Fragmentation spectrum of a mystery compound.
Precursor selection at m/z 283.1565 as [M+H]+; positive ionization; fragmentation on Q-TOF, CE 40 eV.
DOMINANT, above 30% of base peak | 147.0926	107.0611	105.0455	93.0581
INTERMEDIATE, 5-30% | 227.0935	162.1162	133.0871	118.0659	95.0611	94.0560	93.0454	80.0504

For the [M+H]+ case the neutral comes to 283.1565 - 1.0073 = 282.1492 Da.
Accurate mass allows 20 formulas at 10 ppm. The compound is C16H18N4O (+4.1 ppm, 10 rings plus double bonds).
Interpreting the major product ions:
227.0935 C12H11N4O+, loss of C4H8
162.1162 C10H14N2+, loss of C6H5N2O
147.0926 C9H11N2+, loss of C7H8N2O
118.0659 C8H8N+, loss of C8H11N3O
107.0611 C6H7N2+, loss of C10H12N2O
105.0455 C6H5N2+, loss of C10H14N2O
93.0581 C6H7N+, loss of C10H12N3O
93.0454 C5H5N2+, loss of C11H14N2O
80.0504 C5H6N+, loss of C11H13N3O
So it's c1nc(C)cnc1C(=O)N1CC(C)(C)C1c1ccncc1, which fits C16H18N4O.
